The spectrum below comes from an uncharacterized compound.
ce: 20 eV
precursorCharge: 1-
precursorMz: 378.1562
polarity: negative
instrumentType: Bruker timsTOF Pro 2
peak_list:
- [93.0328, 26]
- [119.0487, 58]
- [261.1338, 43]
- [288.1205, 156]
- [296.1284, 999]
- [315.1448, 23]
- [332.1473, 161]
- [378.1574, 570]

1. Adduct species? [M+HCOO]-
2. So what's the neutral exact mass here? 333.1576
3. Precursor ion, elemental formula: C19H24NO7-
4. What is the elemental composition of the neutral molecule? C18H23NO5
5. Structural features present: amide; alcohol; benzene ring; morpholine
6. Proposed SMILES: CC1CN(C(=O)C2=CC(O)C(O)C(O)C2)CC(c2ccccc2)O1
